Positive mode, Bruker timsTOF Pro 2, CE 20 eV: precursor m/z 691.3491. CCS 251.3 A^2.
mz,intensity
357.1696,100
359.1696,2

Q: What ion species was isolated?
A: [2M+Na]+
Q: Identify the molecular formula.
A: C20H22N4O
Q: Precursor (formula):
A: C40H44N8NaO2+
Q: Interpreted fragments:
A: 357.1696 C20H22N4NaO+
